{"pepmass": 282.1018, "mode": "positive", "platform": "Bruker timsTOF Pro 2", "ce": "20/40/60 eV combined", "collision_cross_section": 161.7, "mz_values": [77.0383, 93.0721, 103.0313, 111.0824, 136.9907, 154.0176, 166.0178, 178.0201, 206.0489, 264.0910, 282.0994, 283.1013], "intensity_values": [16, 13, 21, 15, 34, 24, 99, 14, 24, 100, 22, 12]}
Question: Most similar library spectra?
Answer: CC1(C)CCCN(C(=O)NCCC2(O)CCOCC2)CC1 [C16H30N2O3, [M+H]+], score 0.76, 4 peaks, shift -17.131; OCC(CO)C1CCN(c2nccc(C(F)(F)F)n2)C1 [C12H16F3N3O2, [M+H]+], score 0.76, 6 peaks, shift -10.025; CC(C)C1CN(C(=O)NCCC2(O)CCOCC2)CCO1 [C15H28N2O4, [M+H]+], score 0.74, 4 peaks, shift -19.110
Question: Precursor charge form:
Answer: [M+H]+
Question: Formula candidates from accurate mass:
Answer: C12H21Cl2NO2 (-1.5 ppm), C8H13F2N5O4 (+3.4 ppm), C13H16ClN3O2 (+5.0 ppm), C12H16N3O3P (+5.7 ppm), C16H12FN3O (-6.8 ppm); 25 CHNOPSFCl formulas within 10 ppm
Question: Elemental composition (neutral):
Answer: C13H16ClN3O2
Question: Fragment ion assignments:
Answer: 264.0910 C13H15ClN3O+; 206.0489 C10H9ClN3+; 166.0178 C7H5ClN3+; 154.0176 C6H5ClN3+; 136.9907 C6H2ClN2+
Question: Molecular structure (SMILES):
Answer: n1cc(C#N)cc(Cl)c1N1CCC(C(CO)CO)C1
Question: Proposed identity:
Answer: 5-chloro-6-[3-(1,3-dihydroxypropan-2-yl)pyrrolidin-1-yl]pyridine-3-carbonitrile
